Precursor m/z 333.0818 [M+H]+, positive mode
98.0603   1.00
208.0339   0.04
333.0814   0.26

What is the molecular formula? C14H15ClF2N2O3
Fragmentation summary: 208.0339 C8H9ClF2NO+; 98.0603 C5H8NO+
Top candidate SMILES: O=C1CCCC(C(=O)Nc2cccc(Cl)c2OCC(F)F)N1
Instrument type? Bruker timsTOF Pro 2
Energy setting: 20 eV
Collision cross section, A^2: 172.4
